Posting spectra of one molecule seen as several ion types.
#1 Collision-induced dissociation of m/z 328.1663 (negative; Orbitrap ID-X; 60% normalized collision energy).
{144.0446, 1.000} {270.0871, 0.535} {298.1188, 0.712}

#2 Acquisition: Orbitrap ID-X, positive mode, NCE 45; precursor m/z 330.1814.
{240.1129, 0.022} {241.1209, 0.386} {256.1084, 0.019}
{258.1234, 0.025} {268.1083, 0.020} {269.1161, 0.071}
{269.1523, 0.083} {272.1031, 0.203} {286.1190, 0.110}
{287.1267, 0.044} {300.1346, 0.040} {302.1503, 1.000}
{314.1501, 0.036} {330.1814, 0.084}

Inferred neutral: 329.1736 from 328.1663 as [M-H]-; 329.1741 from 330.1814 as [M+H]+
- From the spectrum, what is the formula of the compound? C18H23N3O3
- Determine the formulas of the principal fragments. from the [M-H]- precursor, 298.1188 C16H16N3O3-; 270.0871 C14H12N3O3-
- Structural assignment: n1c(Nc2cc(OC)c(OC)c(OC)c2)cc(C2CCC2)nc1C
